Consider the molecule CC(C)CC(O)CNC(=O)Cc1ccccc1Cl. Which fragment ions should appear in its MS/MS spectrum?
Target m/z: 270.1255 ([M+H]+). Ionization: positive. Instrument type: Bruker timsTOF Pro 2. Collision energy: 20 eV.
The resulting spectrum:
MAJOR (above 30% of base peak): 100.113 [C6H14N+] 252.116 [C14H19ClNO+] 83.086 [C6H11+] 125.016 [C7H6Cl+]. MODERATE (5-30%): 170.037 [C8H9ClNO+] 118.123 [C6H16NO+].
Ion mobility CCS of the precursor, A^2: 161.4
